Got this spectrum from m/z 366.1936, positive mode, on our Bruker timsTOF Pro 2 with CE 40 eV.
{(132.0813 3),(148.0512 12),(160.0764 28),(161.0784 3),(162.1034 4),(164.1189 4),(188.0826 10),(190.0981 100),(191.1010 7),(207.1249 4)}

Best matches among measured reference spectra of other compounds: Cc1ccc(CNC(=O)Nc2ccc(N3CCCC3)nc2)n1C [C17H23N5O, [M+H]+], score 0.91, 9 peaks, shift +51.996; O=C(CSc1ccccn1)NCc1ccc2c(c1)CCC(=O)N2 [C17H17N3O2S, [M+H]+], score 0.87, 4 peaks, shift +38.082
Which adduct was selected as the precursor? [M+H]+
Based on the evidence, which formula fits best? C20H23N5O2
What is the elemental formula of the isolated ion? C20H24N5O2+
Assigned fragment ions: 207.1249 C10H15N4O+; 190.0981 C10H12N3O+; 188.0826 C10H10N3O+; 164.1189 C9H14N3+; 162.1034 C9H12N3+; 160.0764 C10H10NO+; 148.0512 C7H6N3O+
Identify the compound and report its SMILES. O=C(Nc1ccc(N2CCCC2)nc1)NC1CC(=O)N(c2ccccc2)C1
